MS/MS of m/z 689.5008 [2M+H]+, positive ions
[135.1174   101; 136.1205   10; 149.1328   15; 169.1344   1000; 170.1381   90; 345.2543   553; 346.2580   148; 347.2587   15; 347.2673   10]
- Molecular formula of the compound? C21H32N2O2
- Substructures: amide; lactam; piperidine
- Can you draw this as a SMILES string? O=C(CC12CC3CC(CC(C3)C1)C2)N1CCC(N2CCCC2=O)CC1
- Instrument: Bruker timsTOF Pro 2
- Which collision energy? 60 eV
- CCS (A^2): 274.5
